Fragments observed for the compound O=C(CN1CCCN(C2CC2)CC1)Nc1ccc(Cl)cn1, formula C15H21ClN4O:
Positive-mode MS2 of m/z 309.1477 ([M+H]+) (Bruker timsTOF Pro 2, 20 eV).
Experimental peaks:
strong (>30%): 309.148 [C15H22ClN4O+]
medium (5-30%): 86.096 [C5H12N+] 113.107 [C6H13N2+] 124.112 [C8H14N+] 127.123 [C7H15N2+] 140.131 [C8H16N2+] 153.139 [C9H17N2+] 169.017 [C7H6ClN2O+] 181.134 [C10H17N2O+] 189.139 207.032 [C10H8ClN2O+] 224.059 [C10H11ClN3O+] 238.075 [C11H13ClN3O+]
weak (<5%): 98.097 [C6H12N+] 110.097 [C7H12N+]
